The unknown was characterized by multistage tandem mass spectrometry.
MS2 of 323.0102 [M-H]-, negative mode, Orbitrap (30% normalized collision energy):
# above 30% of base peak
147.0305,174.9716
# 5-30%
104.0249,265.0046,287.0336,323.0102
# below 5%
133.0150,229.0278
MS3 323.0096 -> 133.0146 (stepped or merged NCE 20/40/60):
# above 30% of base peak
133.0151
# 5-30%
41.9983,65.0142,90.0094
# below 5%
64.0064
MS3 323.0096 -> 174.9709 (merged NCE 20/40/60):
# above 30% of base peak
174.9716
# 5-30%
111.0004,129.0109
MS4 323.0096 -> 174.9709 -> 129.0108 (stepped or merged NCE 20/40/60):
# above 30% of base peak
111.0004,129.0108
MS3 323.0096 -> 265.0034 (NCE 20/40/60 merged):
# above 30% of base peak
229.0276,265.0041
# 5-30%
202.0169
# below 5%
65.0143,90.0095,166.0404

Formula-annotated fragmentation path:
C13H9Cl2N4O2- -(C8H8Cl2O)-> C5HN4O-
C13H9Cl2N4O2- -(C2H2O2)-> C11H7Cl2N4-
1. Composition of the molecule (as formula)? C13H10Cl2N4O2
2. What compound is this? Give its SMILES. N#Cc1cn[nH]c1NC(=O)COc1c(C)cc(Cl)cc1Cl
